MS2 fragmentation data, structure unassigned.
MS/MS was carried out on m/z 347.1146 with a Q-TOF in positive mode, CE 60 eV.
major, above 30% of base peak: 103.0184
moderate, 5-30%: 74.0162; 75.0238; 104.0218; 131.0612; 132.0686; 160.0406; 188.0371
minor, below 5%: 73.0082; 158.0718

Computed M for [M+H]+: 347.1146 - 1.0073 = 346.1073
Candidates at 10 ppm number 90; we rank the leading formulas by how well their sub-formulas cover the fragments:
C10H16FN8O3P +1.8 ppm, 100%
C19H14N4O3 +2.1 ppm, 100%
C11H18N6O5S +4.0 ppm, 100%
C13H16F2N4O5 -4.5 ppm, 100%
C12H14N10OS +0.1 ppm, 97%
Parsimony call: C19H14N4O3 (+2.1 ppm, RDBE 15) beats C11H18N6O5S, which covers the fragments equally but needs more heteroatom kinds.
Assigned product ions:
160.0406 C9H6NO2+, loss of C10H9N3O
158.0718 C9H8N3+, loss of C10H7NO3
132.0686 C8H8N2+, loss of C11H7N2O3
131.0612 C8H7N2+, loss of C11H8N2O3
103.0184 C7H3O+, loss of C12H12N4O2
75.0238 C6H3+, loss of C13H12N4O3
74.0162 C6H2+, loss of C13H13N4O3
Structure: CN1C(=O)c2ccc(C(=O)N3CCn4c3nc3ccccc34)cc2C1=O (C19H14N4O3).
